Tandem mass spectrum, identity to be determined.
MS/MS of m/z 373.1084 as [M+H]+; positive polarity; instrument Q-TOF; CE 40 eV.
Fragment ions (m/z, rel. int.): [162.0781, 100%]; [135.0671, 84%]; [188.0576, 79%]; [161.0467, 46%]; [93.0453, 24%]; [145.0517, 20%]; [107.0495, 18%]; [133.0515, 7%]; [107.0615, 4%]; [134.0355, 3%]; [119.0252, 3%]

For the [M+H]+ case the neutral comes to 373.1084 - 1.0073 = 372.1011 Da.
Mass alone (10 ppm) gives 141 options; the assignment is C16H16N6O3S, error +1.8 ppm, RDBE 12.
Going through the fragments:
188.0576 C8H6N5O+, loss of C8H11NO2S
162.0781 C7H8N5+, loss of C9H9NO3S
145.0517 C7H5N4+, loss of C9H12N2O3S
134.0355 C6H4N3O+, loss of C10H13N3O2S
119.0252 C6H3N2O+, loss of C10H14N4O2S
93.0453 C5H5N2+, loss of C11H12N4O3S
Fragments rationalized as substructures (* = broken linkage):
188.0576 *C(=O)Nc1cccnc1-n1cncn1
162.0781 *Nc1cccnc1-n1cncn1
145.0517 *c1cccnc1-n1cncn1
134.0355 *NC(=O)Nc1cccnc1*
Structure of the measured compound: 3-[(4-methanesulfonylphenyl)methyl]-1-[2-(1H-1,2,4-triazol-1-yl)pyridin-3-yl]urea, C16H16N6O3S, CS(=O)(=O)c1ccc(CNC(=O)Nc2cccnc2-n2cncn2)cc1.
